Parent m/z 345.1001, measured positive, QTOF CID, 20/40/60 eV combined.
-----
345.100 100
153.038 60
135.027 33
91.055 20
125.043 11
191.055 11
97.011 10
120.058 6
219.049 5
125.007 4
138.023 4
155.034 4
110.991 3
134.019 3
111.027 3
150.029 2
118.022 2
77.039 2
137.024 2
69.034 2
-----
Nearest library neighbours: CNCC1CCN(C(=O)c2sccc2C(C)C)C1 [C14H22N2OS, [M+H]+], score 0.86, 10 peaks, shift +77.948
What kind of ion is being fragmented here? [M+H]+
Monoisotopic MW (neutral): 344.0919
What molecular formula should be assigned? C14H15F3N4OS
Give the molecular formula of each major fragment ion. 219.049 C7H6F3N4O+; 191.055 C6H6F3N4+
Can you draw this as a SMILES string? C1Cn2c(nnc2C(F)(F)F)CN1C(=O)c1sccc1C(C)C
